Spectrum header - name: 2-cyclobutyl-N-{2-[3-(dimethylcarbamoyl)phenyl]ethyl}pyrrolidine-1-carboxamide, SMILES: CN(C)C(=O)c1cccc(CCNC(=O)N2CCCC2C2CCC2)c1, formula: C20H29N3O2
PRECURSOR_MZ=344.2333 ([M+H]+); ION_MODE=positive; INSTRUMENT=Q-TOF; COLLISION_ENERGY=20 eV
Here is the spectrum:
(109.1019; 9) (C8H13+)
(124.1130; 10) (C8H14N+)
(126.1285; 26) (C8H16N+)
(148.0765; 10) (C9H10NO+)
(152.1078; 83) (C9H14NO+)
(193.1343; 69) (C11H17N2O+)
(219.1133; 32) (C12H15N2O2+)
(344.2335; 100) (C20H30N3O2+)
CCS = 179.9
